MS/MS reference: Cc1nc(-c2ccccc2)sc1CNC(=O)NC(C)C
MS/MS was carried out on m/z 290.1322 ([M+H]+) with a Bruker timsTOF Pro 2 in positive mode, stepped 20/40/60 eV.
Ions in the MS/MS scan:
231.059   1000 <C12H11N2OS+>
290.133   568 <C15H20N3OS+>
189.061   291 <C11H11NS+>
188.054   240 <C11H10NS+>
176.054   64 <C10H10NS+>
104.050   53
121.011   37
